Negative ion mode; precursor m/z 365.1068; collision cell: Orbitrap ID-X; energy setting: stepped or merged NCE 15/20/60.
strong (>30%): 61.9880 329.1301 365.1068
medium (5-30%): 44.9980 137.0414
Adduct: [M+Cl]-
Neutral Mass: 330.1380
Candidate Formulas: C18H19FN2O3 (-1.7 ppm), C10H21ClF2N6O2 (-2.6 ppm), C12H24ClFN2O5 (+4.9 ppm); 31 CHNOPSFCl formulas within 5 ppm
Formula: C18H19FN2O3
Fragments: 329.1301 C18H18FN2O3-, 137.0414 C8H6FO-
Smiles: O=C(NCC(CO)Cc1cccnc1)C1Cc2cc(F)ccc2O1
